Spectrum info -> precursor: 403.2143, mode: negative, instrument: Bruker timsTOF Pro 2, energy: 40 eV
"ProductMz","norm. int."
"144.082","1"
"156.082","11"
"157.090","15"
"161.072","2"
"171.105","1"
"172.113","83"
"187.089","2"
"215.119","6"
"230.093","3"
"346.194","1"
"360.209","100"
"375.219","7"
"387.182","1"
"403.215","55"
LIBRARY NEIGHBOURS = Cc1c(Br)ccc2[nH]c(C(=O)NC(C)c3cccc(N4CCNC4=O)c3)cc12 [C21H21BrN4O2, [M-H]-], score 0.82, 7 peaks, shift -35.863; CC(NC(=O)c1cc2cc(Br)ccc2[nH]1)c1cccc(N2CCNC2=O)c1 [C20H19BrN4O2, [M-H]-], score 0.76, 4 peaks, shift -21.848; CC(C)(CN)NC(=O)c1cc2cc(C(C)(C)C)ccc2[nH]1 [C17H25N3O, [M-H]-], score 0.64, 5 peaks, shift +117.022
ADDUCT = [M-H]-
FORMULA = C24H28N4O2
NEUTRAL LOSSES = CO (carbon monoxide) to 375.219, CHNO (isocyanic acid) to 360.209
SMILES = CC(NC(=O)c1cc2cc(C(C)(C)C)ccc2[nH]1)c1cccc(N2CCNC2=O)c1
